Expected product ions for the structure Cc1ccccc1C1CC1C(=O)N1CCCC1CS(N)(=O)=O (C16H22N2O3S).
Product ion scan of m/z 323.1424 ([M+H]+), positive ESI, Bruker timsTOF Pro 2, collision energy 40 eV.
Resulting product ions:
INTENSE (30-100%): [159.081 / 148.044 / 144.058 / 141.071 / 131.086]
MODERATE (5-30%): [165.070 / 116.062 / 115.055 / 91.055 / 70.065]
CCS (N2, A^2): 175.3
